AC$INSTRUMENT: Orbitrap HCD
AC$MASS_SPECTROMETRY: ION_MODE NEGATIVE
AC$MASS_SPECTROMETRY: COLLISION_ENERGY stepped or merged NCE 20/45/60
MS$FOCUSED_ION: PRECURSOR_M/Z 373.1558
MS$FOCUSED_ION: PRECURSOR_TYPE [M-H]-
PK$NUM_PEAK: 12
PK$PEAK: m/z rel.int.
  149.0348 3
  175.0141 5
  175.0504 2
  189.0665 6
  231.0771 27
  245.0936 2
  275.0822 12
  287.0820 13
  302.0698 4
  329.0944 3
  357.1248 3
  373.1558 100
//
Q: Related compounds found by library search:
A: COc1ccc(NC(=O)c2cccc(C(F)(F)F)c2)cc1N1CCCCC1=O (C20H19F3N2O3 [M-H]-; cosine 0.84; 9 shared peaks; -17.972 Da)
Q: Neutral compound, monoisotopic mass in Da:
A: 374.1630
Q: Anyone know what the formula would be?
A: C23H22N2O3
Q: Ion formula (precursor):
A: C23H21N2O3-
Q: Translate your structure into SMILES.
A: COc1cc(NC(=O)c2cccc3ccccc23)ccc1N1CCCCC1=O
